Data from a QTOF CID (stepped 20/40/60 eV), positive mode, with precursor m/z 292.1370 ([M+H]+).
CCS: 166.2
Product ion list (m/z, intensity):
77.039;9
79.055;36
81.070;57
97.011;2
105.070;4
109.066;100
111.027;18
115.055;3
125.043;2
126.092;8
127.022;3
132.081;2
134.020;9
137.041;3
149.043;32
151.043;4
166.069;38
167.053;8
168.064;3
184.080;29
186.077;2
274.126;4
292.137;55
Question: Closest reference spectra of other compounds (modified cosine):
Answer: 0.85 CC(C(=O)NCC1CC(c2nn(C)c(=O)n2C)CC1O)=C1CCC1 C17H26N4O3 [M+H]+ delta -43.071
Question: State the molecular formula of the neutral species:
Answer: C16H21NO2S
Question: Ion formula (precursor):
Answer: C16H22NO2S+
Question: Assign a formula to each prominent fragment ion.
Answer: 184.080 C9H14NOS+; 166.069 C9H12NS+; 149.043 C9H9S+; 111.027 C6H7S+; 109.066 C7H9O+; 81.070 C6H9+; 79.055 C6H7+; 77.039 C6H5+
Question: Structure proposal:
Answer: CC1(CNC(=O)C2C3CCCC32)OCCc2sccc21
